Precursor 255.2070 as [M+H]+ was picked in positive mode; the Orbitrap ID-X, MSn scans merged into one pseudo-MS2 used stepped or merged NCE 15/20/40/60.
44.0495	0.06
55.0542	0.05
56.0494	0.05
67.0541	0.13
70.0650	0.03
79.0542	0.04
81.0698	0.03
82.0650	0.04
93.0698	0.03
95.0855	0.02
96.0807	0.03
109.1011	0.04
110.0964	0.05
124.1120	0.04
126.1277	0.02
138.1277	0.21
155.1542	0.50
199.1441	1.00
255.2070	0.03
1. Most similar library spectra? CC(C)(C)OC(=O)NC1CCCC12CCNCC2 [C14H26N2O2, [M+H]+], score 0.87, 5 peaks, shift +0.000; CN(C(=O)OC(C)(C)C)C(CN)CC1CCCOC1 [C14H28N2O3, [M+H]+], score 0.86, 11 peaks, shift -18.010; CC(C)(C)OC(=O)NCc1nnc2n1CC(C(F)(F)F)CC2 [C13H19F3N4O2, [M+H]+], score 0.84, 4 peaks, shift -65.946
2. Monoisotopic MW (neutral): 254.1994
3. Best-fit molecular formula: C14H26N2O2
4. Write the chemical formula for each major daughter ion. 199.1441 C10H19N2O2+, 155.1542 C9H19N2+, 138.1277 C9H16N+, 67.0541 C5H7+, 44.0495 C2H6N+
5. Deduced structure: CC(C)(C)OC(=O)N1CCC2(CCCNC2)CC1
